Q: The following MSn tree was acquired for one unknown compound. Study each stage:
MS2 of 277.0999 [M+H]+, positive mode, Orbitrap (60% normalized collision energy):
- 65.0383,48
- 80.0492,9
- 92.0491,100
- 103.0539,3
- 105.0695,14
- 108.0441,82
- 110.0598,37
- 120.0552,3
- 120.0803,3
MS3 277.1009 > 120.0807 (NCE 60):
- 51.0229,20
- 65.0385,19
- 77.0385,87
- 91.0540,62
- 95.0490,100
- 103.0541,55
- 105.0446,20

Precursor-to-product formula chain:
C14H17N2O2S+ -(C6H7NO2S)-> C8H10N+
Q: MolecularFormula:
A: C14H16N2O2S
Q: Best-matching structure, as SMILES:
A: Nc1ccc(S(=O)(=O)NCCc2ccccc2)cc1
